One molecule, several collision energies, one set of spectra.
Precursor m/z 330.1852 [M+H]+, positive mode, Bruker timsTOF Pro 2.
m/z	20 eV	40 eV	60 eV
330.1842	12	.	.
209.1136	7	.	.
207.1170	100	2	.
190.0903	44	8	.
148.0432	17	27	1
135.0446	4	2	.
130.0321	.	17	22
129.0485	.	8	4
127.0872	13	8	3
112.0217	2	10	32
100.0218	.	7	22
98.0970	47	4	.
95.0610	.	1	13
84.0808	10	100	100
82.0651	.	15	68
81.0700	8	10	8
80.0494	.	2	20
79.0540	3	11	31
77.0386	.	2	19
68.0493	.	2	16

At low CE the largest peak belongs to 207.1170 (C8H19N2O2S+); by high CE, 84.0808 (C5H10N+) is largest.
{"formula": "C15H27N3O3S", "smiles": "C#CC(NC(=O)NC1CCN(S(=O)(=O)C(C)C)CC1)C(C)C"}
